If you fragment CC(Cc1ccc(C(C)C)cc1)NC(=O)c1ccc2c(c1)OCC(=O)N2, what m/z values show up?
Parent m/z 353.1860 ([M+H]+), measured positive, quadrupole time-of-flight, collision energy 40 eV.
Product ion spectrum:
91.055[46] = C7H7+
105.070[20] = C8H9+
119.086[11] = C9H11+
122.061[5] = C7H8NO+
133.102[72] = C10H13+
148.040[14] = C8H6NO2+
150.056[12] = C8H8NO2+
161.133[10] = C12H17+
176.035[100] = C9H6NO3+
193.061[3] = C9H9N2O3+
Collision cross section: 189.8
